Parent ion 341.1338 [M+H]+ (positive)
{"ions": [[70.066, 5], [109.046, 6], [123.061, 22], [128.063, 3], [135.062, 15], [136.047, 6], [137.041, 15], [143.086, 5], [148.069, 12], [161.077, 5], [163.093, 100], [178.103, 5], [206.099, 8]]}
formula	C16H21FN2O3S
fragments	206.099 C12H13FNO+, 163.093 C11H12F+, 148.069 C10H9F+, 135.062 C9H8F+, 123.061 C8H8F+
groups	sulfone; urea; benzene ring; pyrrolidine; aryl fluoride
smiles	Cc1cc(F)ccc1C1CCCN1C(=O)NC1CCS(=O)(=O)C1
instrument	Bruker timsTOF Pro 2
collision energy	40 eV
ccs	177.5
